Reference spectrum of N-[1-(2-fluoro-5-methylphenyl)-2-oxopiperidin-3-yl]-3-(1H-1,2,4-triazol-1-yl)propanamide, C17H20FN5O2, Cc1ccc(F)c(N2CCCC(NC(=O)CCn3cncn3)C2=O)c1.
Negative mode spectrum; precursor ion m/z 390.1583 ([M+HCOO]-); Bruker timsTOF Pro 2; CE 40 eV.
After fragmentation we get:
1) 349.126 10
2) 348.129 8
3) 247.127 32 C14H16FN2O-
4) 227.088 16
5) 196.060 17
6) 133.079 10
7) 124.057 10 C7H7FN-
8) 68.025 100 C2H2N3-
